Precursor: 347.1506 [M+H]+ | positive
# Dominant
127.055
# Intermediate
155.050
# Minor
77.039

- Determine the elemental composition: C20H18N4O2
- Give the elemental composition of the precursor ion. C20H19N4O2+
- Which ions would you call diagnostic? 77.039 = phenyl
- Which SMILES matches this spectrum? O=C(c1ccc2ccccc2c1)N1CCN(C(=O)c2cnccn2)CC1
- Which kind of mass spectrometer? Bruker timsTOF Pro 2
- Energy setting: 60 eV
- CCS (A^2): 184.2
